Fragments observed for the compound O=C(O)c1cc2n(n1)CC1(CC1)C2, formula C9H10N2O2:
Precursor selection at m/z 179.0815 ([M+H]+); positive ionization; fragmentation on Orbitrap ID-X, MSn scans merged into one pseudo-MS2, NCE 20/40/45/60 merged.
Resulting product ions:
#peak_mz  Abundance [%]
51.0229  12
53.0021  6
53.0385  2
67.0540  4
77.0384  11
79.0176  11
79.0540  33
92.0255  2
95.0490  26
103.0541  29
105.0334  3
105.0446  5
105.0698  7
161.0710  32
179.0817  100
